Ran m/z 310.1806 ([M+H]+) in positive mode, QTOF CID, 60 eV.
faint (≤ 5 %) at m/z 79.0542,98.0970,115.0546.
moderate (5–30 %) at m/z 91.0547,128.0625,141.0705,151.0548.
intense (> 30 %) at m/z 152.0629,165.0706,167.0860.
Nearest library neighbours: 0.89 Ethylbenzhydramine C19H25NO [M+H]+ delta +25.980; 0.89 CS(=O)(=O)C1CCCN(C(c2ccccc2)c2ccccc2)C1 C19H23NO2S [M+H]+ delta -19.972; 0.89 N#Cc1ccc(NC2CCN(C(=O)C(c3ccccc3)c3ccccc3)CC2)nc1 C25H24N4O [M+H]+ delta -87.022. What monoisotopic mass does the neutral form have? 309.1729. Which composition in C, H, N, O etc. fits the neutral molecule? C20H23NO2. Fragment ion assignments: 167.0860 C13H11+; 165.0706 C13H9+; 98.0970 C6H12N+; 91.0547 C7H7+. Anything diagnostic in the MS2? 91.0547 = benzyl/tropylium. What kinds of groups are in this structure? amide; alcohol; benzene ring. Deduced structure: O=C(C(c1ccccc1)c1ccccc1)N1CCCC(O)CC1.
